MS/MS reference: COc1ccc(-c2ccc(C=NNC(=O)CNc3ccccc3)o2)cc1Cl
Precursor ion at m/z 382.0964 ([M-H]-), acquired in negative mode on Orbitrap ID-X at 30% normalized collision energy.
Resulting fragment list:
Large (> 30 %): 149.0712 [C8H9N2O-] 234.0192 249.0425 [C12H10ClN2O2-]
Medium (5–30 %): 131.0606 [C8H7N2-] 218.0004 [C11H5ClNO2-] 261.0061 [C12H6ClN2O3-] 382.0954 [C20H17ClN3O3-]
Small (≤ 5 %): 41.9980 [CNO-] 92.0499 [C6H6N-] 205.0045 206.0131 339.0662
